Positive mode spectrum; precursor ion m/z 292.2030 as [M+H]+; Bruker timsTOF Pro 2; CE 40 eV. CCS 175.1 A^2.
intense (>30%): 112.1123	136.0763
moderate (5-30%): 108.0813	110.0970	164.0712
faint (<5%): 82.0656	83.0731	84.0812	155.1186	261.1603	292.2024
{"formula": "C16H25N3O2", "groups": "amide, tertiary amine, piperidine", "smiles": "Cc1nc(CC2CC2)oc1C(=O)NCC1CCN(C)CC1"}
